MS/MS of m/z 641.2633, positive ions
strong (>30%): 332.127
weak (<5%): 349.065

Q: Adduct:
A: [2M+Na]+
Q: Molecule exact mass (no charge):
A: 309.1376
Q: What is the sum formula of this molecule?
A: C16H20FNO4
Q: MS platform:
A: Bruker timsTOF Pro 2
Q: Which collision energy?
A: 20 eV
Q: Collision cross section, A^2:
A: 245.1
